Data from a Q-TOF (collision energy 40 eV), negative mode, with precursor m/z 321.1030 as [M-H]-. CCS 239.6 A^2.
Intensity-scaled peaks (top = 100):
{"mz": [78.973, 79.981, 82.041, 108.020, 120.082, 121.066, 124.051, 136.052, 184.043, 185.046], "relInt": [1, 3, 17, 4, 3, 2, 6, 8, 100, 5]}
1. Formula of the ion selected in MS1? C14H17N4O3S-
2. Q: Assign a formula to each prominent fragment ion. 184.043 C8H10NO2S-; 136.052 C6H6N3O-; 82.041 C3H4N3-
3. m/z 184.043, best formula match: C8H10NO2S-
4. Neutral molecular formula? C14H18N4O3S
5. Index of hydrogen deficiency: 8
6. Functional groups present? amide; sulfonamide; benzene ring; imidazole
7. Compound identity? 3-(2-ethylbenzenesulfonamido)-N-(1H-imidazol-2-yl)propanamide
8. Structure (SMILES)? CCc1ccccc1S(=O)(=O)NCCC(=O)Nc1ncc[nH]1
